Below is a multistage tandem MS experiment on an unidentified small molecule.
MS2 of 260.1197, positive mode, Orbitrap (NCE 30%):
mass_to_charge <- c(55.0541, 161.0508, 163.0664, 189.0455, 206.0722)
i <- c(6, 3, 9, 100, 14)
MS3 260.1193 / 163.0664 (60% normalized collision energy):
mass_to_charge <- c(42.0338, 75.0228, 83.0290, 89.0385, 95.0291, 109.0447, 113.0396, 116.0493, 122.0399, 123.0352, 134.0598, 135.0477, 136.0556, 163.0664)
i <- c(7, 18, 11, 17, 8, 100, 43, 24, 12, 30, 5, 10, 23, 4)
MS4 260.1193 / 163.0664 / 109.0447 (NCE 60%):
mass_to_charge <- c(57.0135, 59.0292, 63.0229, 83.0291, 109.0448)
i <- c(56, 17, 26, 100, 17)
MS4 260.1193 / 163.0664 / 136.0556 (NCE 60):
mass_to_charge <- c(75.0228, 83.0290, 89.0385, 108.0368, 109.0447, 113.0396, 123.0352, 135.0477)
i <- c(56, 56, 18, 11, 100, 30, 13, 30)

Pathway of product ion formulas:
C14H15FN3O+, minus C5H7NO gives C9H8FN2+, minus C2H2N2 gives C7H6F+
C14H15FN3O+, minus C5H7NO gives C9H8FN2+, minus CHN gives C8H7FN+
Which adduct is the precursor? [M+H]+. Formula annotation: C14H14FN3O. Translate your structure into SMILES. O=C(NCC1CC1)c1cc(-c2ccn[nH]2)ccc1F.
